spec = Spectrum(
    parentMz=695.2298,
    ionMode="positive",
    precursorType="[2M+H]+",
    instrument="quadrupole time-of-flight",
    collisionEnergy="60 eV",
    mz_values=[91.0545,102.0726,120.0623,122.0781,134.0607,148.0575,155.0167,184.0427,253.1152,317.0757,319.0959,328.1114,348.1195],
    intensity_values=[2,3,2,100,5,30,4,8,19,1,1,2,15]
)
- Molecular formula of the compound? C14H19F2N3O3S
- Report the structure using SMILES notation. CNS(=O)(=O)c1cccc(CNC(=O)N2CCCC2C(F)F)c1
